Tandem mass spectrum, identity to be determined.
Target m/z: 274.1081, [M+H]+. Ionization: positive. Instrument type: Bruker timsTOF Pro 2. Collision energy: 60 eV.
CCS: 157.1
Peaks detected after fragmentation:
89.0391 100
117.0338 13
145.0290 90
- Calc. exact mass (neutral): 273.1001
- The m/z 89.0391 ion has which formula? C7H5+
- Precursor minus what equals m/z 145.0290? C6H11NO2
- What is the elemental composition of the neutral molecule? C15H15NO4
- Canonical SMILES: O=C(O)C1CCCN(C(=O)c2coc3ccccc23)C1
